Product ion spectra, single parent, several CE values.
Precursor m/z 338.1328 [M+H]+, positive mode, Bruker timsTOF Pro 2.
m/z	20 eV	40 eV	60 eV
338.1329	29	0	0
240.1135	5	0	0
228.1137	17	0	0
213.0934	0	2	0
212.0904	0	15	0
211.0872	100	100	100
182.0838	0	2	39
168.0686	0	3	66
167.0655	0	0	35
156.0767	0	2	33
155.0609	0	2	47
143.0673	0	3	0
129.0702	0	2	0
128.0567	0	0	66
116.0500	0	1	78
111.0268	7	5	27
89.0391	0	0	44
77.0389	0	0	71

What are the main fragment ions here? 228.1137 C13H14N3O+; 211.0872 C13H11N2O+; 182.0838 C12H10N2+; 168.0686 C11H8N2+; 155.0609 C10H7N2+; 111.0268 C6H7S+; 77.0389 C6H5+
Formula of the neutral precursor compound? C19H19N3OS
Putative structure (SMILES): O=C(NCCc1cccs1)c1cc(C2CC2)nn1-c1ccccc1
